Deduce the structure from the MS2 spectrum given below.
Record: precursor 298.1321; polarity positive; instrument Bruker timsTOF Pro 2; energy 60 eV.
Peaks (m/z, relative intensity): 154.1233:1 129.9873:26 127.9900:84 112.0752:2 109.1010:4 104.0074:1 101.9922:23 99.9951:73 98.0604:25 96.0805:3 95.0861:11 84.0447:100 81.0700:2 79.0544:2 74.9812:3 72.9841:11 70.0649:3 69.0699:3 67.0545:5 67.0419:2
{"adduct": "[M+H]+", "formula": "C14H20ClN3O2", "smiles": "CC(C)(C)C1NC(=O)CCC1NC(=O)c1cc(Cl)c[nH]1"}
